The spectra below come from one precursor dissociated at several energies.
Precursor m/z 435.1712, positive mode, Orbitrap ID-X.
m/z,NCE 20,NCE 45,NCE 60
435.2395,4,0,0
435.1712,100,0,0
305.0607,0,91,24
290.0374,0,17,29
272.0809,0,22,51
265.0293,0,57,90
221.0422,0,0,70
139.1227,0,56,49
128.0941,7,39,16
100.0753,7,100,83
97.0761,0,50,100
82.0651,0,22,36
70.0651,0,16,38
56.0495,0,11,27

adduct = [M+H]+
fragments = 305.0607 C17H12F3S+; 290.0374 C16H9F3S+; 272.0809 C17H11F3+; 265.0293 C14H8F3S+; 221.0422 C15H9S+; 139.1227 C8H15N2+; 128.0941 C6H12N2O+; 100.0753 C5H10NO+
formula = C23H25F3N2OS
class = 1-benzothiopyrans
smiles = OCCN1CCN(CCC=C2c3ccccc3Sc3ccc(C(F)(F)F)cc32)CC1
name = Flupenthixol
